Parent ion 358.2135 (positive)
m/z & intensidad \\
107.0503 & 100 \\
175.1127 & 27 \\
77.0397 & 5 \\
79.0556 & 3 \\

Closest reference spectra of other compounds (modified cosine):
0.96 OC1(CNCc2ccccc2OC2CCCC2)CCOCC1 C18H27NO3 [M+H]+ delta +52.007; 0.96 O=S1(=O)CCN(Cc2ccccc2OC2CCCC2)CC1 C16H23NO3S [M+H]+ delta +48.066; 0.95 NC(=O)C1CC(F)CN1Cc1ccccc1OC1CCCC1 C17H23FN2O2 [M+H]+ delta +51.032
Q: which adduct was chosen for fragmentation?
[M+H]+
Assigned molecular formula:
C20H27N3O3
Determine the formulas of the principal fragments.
175.1127 C12H15O+; 107.0503 C7H7O+; 77.0397 C6H5+
Diagnostic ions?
77.0397 = phenyl
Identify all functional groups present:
tertiary amine; benzene ring; morpholine
Structure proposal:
Cc1nnc(C2CN(Cc3cccc(OC4CCCC4)c3)CC(C)O2)o1
MS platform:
Bruker timsTOF Pro 2
CE:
40 eV
Collision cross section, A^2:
199.3
